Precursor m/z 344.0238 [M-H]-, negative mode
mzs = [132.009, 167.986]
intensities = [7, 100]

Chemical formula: C16H9ClFN3O3
Any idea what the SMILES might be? c1cc(F)ccc1-c1noc(Cn2c(=O)oc3cc(Cl)ccc32)n1
MS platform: Bruker timsTOF Pro 2
Collision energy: 40 eV
CCS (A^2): 185.7
